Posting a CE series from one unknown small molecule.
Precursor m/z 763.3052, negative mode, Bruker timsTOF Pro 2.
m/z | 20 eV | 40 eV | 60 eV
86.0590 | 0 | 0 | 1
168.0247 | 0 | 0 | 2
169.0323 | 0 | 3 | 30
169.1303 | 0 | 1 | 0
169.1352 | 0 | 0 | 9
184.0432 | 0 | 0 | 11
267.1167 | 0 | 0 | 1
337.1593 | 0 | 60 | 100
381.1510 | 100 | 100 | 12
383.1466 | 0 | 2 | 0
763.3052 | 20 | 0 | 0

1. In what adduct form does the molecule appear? [2M-H]-
2. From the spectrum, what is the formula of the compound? C18H26N2O5S
3. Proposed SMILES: Cc1ccc(S(=O)(=O)N2CCCC(NC(=O)C(C)C)C2)c(C)c1C(=O)O
